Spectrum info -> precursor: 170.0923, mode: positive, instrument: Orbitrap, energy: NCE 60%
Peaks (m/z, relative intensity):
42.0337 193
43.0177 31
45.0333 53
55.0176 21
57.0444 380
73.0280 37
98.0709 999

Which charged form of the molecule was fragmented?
[M+H]+
Candidate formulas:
C7H11N3O2 (-0.6 ppm)
Best-fit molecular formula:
C7H11N3O2
What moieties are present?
carboxylic acid
Annotation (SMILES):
Cc1nc(C)n(CCC(=O)O)n1
